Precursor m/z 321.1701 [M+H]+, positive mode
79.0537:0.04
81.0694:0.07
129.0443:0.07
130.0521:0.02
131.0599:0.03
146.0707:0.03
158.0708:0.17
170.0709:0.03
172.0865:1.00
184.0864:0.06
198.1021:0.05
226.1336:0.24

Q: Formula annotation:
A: C19H20N4O
Q: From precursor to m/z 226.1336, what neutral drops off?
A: C5H5NO
Q: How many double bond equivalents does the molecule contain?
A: 12
Q: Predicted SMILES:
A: c1ccc2c(N3CCCC(COc4ccncc4)C3)ncnc2c1
Q: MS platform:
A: Orbitrap ID-X
Q: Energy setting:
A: 60% (normalized)
